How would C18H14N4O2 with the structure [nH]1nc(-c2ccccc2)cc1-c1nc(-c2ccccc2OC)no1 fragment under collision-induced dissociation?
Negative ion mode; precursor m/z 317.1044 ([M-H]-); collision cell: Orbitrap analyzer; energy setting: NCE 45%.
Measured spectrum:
strong (>30%): 132.0320 [C7H4N2O-] 168.0558 184.0506
medium (5-30%): 147.0556 [C8H7N2O-] 274.0849 317.1039 [C18H13N4O2-]
